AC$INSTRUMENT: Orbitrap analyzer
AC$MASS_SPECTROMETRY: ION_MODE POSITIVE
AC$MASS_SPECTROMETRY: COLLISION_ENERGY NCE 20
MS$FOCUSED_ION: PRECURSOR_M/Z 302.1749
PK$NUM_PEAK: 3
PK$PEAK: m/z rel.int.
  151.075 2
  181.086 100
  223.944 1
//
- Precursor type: [M+H]+
- Possible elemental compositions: C18H23NO3 (-0.6 ppm), C8H21F2N7O3 (+0.8 ppm), C9H25FN5O3P (-0.9 ppm), C11H23N7OS (-2.8 ppm), C12H24N5O2P (+2.9 ppm); 12 CHNOPSFCl formulas within 5 ppm
- State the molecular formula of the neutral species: C18H23NO3
- Write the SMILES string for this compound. c1ccccc1C(C)NCc1cc(OC)c(OC)cc1OC
